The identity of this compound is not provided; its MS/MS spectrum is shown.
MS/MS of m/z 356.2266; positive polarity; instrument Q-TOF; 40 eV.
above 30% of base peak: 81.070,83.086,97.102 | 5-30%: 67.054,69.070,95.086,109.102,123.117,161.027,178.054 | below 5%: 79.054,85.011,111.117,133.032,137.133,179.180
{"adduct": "[M+H]+", "neutral_mass": "355.2181", "precursor_ion": "C19H34NO3S+", "formula": "C19H33NO3S", "rdbe": "4", "groups": "amide", "smiles": "O=C(NCC1(C2CCCCC2)CCCCC1)C1CCCCS1(=O)=O"}
